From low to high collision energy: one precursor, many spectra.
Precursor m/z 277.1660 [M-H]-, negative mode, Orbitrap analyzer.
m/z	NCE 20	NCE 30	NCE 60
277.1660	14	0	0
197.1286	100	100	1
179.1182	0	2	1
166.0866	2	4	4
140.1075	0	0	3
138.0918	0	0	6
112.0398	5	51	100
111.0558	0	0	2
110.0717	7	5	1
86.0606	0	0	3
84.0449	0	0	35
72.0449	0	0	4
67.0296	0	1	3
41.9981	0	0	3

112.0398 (C5H6NO2-) becomes the base peak at high energy, while 197.1286 (C10H17N2O2-) holds that role at low energy.
formula: C14H22N4O2
smiles: CN(Cc1ccn[nH]1)C(=O)CCC(=O)NC1CCCC1
